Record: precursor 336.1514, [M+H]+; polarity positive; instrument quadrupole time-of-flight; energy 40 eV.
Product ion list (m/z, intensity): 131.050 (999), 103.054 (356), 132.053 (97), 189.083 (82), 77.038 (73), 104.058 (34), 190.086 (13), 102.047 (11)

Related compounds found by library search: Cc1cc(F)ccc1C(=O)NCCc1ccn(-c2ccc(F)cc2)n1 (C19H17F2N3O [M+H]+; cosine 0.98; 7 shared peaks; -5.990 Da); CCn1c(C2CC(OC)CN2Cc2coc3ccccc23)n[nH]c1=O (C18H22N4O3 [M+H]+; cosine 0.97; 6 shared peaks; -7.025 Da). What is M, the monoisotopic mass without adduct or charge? 335.1434. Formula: C20H18FN3O. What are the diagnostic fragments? 77.038 = phenyl. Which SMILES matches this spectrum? C=Cc1ccc(C(=O)NCCc2ccn(-c3ccc(F)cc3)n2)cc1.
